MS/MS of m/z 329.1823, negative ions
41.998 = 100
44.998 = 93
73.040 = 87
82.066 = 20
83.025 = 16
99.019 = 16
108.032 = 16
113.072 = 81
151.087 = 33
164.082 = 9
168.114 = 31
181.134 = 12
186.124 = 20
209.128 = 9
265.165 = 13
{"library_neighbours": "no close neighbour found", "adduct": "[M+HCOO]-", "candidate_formulas": "C8H25ClN8O (+0.4 ppm), C11H26F2N4S (-1.9 ppm), C13H24N4O3 (-2.6 ppm), C13H27ClF2N2 (+3.6 ppm)", "formula": "C13H24N4O3", "precursor_ion": "C14H25N4O5-", "fragments": "168.114 C8H14N3O-, 151.087 C8H11N2O-, 113.072 C5H9N2O-, 73.040 C2H5N2O-, 41.998 CNO-", "rdbe": "4", "class": "Carboxylic acids and derivatives / Amino acids, peptides, and analogues", "name": "Melanostatin", "smiles": "C(N)(=O)CNC(=O)C(CC(C)C)NC(=O)C1CCCN1", "reported_from": "Streptomyces clavifer", "instrument": "Orbitrap ID-X", "collision_energy": "60% (normalized)"}
